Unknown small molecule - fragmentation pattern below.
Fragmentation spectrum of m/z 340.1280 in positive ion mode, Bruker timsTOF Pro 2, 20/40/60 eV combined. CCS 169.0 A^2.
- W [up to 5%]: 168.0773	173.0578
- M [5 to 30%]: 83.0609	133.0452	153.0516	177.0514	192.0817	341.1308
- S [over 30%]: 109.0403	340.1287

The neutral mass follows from [M+H]+ as 340.1280 - 1.0073 = 339.1207 Da.
Of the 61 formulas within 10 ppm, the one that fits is C16H16F3N3O2 (+3.7 ppm, RDBE 9).
Diagnostic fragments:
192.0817 C11H11FNO+, loss of C5H6F2N2O
177.0514 C11H7F2+, loss of C5H10FN3O2
168.0773 C7H10N3O2+, loss of C9H7F3
153.0516 C9H7F2+, loss of C7H10FN3O2
133.0452 C9H6F+, loss of C7H11F2N3O2
83.0609 C4H7N2+, loss of C12H10F3NO2
Candidate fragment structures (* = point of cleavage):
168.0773 *C(O)CN(*)C(=O)c1ccnn1C
83.0609 *c1ccnn1C
Record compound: 1-(1-methyl-1H-pyrazole-5-carbonyl)-5-[2-(trifluoromethyl)phenyl]pyrrolidin-3-ol [C16H16F3N3O2] FC(F)(F)c1ccccc1C1CC(O)CN1C(=O)c1ccnn1C
